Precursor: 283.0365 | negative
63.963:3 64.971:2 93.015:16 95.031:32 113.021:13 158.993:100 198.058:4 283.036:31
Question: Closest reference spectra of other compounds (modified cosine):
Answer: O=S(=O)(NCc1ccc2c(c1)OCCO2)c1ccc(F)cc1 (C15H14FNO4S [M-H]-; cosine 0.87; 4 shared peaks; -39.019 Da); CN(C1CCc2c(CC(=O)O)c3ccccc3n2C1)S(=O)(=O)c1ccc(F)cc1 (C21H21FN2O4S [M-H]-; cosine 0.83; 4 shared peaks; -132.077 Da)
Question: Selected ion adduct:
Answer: [M-H]-
Question: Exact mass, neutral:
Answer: 284.0431
Question: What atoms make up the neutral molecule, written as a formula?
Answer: C12H10F2N2O2S
Question: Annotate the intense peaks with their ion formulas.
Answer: 158.993 C6H4FO2S-; 113.021 C6H3F2-; 93.015 C6H2F-; 63.963 O2S-
Question: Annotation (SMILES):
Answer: O=S(=O)(NCc1ccccn1)c1ccc(F)cc1F
Question: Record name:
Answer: 2,4-difluoro-N-[(pyridin-2-yl)methyl]benzene-1-sulfonamide
Question: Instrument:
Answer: Bruker timsTOF Pro 2
Question: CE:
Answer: stepped 20/40/60 eV
Question: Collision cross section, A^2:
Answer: 158.1
